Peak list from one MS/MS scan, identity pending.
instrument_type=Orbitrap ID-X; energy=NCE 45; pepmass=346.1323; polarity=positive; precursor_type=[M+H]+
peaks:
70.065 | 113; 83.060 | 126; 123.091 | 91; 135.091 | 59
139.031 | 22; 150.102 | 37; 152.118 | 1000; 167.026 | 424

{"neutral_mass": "345.1244", "precursor_ion": "C18H21ClN3O2+", "fragments": "167.026 C9H8ClO+; 152.118 C8H14N3+; 150.102 C8H12N3+; 135.091 C8H11N2+; 123.091 C7H11N2+; 83.060 C4H7N2+; 70.065 C4H8N+", "formula": "C18H20ClN3O2", "rdbe": "10", "groups": "amide; benzene ring; piperidine; pyrazole; aryl chloride", "smiles": "O=C(Cc1cc(Cl)cc2c1OCC2)N1CCCC(c2ccn[nH]2)C1"}
